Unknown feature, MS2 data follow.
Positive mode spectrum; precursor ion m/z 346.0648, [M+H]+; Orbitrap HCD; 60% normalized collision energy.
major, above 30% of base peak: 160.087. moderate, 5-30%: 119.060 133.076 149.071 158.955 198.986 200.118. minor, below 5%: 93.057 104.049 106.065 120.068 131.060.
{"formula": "C15H16BrN5", "smiles": "Cc1cc(C)c(C#N)c(N2CC(Cn3cc(Br)cn3)C2)n1"}
